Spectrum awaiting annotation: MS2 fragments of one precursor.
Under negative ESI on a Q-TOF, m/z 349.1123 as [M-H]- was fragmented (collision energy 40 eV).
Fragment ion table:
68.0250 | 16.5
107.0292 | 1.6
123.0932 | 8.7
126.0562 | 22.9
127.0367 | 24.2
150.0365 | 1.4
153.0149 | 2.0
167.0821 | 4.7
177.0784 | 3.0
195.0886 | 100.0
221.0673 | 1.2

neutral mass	350.1190
precursor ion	C16H15F2N4O3-
formula	C16H16F2N4O3
smiles	O=C(Cc1cccc(F)c1F)NC1CC(C(=O)O)CC1n1ccnn1
